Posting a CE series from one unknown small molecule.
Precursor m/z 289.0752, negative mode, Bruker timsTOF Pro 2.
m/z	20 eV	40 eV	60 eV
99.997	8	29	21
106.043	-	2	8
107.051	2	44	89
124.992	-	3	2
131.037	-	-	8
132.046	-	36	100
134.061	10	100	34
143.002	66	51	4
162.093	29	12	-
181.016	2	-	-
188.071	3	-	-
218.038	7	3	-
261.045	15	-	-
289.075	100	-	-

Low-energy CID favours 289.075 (C15H14ClN2O2-), whereas high-energy CID favours 132.046 (C8H6NO-).
1. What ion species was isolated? [M-H]-
2. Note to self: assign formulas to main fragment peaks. 261.045 C13H10ClN2O2-, 162.093 C10H12NO-, 143.002 C5H4ClN2O-, 134.061 C8H8NO-, 132.046 C8H6NO-, 107.051 C7H7O-, 99.997 C4H3ClN-
3. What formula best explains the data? C15H15ClN2O2
4. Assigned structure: Cc1cccc2c1OCCC2NC(=O)c1cc(Cl)c[nH]1
5. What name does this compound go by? 4-chloro-N-[(4S)-8-methyl-3,4-dihydro-2H-1-benzopyran-4-yl]-1H-pyrrole-2-carboxamide
